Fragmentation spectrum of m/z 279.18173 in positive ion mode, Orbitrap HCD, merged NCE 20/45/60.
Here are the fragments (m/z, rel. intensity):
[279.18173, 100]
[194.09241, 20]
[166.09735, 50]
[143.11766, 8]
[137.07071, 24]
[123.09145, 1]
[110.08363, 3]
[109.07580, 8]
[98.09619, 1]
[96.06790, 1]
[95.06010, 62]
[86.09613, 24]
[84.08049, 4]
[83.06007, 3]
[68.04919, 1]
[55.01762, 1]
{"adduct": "[M+H]+", "formula": "C14H22N4O2", "smiles": "Cn1cncc1CCC(=O)NCC(=O)N1CCCCC1"}
